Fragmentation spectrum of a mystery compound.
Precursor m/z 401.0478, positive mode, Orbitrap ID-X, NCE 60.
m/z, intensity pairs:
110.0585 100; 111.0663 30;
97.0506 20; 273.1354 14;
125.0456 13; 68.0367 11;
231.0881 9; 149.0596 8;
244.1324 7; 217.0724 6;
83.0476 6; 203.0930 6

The [M+H]+ assignment implies a neutral mass of 401.0478 - 1.0073 = 400.0405 Da.
The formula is C14H17IN4O2 (+2.2 ppm, RDBE 8).
Annotated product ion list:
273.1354 C14H17N4O2+, loss of hydrogen iodide (HI)
125.0456 C4H5N4O+, loss of C10H13IO
111.0663 C4H7N4+, loss of C10H11IO2
110.0585 C4H6N4+, loss of C10H12IO2
97.0506 C3H5N4+, loss of C11H13IO2
Here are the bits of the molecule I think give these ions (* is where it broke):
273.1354 *c1cc(Oc2cnc(N)nc2N)c(C(C)C)cc1OC
125.0456 *Oc1cnc(N)nc1N
111.0663 *c1cnc(N)nc1N
110.0585 *c1cnc(N)nc1N
So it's COc1cc(C(C)C)c(Oc2cnc(N)nc2N)cc1I, which fits C14H17IN4O2.
What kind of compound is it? Ethers
